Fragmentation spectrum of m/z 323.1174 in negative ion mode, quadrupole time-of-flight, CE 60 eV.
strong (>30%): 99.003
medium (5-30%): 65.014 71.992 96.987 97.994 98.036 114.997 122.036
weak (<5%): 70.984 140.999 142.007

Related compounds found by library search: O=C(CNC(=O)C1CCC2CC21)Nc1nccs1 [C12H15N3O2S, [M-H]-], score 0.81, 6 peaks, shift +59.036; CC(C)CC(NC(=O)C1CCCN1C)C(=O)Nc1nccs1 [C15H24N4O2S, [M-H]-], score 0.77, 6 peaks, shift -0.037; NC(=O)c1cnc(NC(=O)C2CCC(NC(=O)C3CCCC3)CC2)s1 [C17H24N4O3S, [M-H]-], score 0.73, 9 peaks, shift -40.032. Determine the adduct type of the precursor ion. [M-H]-. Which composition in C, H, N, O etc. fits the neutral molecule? C14H20N4O3S. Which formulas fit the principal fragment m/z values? 99.003 C3H3N2S-; 97.994 C3H2N2S-; 65.014 C3HN2-. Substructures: amide; thiazole. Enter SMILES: O=C(CCC1CCCC1)NCC(=O)Nc1ncc(C(N)=O)s1.
